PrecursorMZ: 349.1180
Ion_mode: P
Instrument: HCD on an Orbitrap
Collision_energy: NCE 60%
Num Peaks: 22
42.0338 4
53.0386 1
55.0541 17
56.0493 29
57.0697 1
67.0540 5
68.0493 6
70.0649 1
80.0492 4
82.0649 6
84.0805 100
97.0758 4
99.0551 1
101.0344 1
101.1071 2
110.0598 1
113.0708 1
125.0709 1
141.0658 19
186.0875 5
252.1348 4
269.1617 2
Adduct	[M+H]+
Formula	C12H20N4O6S
Smiles	O=C(NC1CCNCC1)C1CCC2CN1C(=O)N2OS(=O)(=O)O
Name	Relebactam
